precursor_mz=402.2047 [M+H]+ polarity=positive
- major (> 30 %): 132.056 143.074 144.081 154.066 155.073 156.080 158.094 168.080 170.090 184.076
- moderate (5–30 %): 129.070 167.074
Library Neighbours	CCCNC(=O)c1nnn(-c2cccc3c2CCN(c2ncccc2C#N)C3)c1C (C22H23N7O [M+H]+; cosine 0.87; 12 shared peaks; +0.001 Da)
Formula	C22H23N7O
Fragments	132.056 C7H6N3+
Smiles	n1nc(C(=O)NC(C)C)c(C)n1-c1cccc2c1CCN(c1ccc(C#N)cn1)C2
Instrument	Bruker timsTOF Pro 2
Collision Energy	60 eV
Ccs	208.6
